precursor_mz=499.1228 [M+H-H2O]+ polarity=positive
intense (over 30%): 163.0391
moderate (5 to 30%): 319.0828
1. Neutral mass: 516.1268
2. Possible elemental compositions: C15H22F2N6O12 (-0.6 ppm), C19H17FN10O7 (-0.9 ppm), C17H34ClFO10S2 (-1.0 ppm), C25H24O12 (-1.3 ppm), C20H18F2N10O3S (+1.7 ppm); 283 CHNOPSFCl formulas within 5 ppm
3. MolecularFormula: C25H24O12
4. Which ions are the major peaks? 163.0391 C9H7O3+
5. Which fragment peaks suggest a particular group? 163.0391 = caffeoyl acylium
6. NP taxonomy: Shikimates and Phenylpropanoids / Phenylpropanoids (C6-C3) / Cinnamic acids and derivatives
7. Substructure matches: carboxylic acid; ester; phenol; alcohol; benzene ring
8. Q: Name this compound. Dicaffeoylquinic acid
9. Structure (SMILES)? O=C(C=Cc1ccc(O)c(O)c1)OC1CC(O)(C(=O)O)CC(OC(=O)C=Cc2ccc(O)c(O)c2)C1O
10. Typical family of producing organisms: Asteraceae
11. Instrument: Orbitrap ID-X
12. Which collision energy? NCE 20
